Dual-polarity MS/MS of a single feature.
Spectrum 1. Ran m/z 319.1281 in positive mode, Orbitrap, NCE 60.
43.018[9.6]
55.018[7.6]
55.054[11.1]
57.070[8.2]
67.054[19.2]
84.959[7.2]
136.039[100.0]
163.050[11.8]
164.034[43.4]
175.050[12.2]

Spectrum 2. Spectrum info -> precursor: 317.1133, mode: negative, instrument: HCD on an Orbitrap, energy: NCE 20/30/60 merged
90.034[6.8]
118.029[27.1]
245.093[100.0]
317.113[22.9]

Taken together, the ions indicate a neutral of 318.1208 from 319.1281 as [M+H]+; 318.1206 from 317.1133 as [M-H]-.
Q: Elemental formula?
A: C16H18N2O5
Q: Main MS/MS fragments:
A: from the [M+H]+ precursor, 175.050 C9H7N2O2+, 163.050 C8H7N2O2+, 136.039 C7H6NO2+, 67.054 C5H7+, 55.054 C4H7+
Q: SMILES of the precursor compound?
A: O1CCC(N(CCC(=O)O)C(=O)c2nccc3occc23)CC1
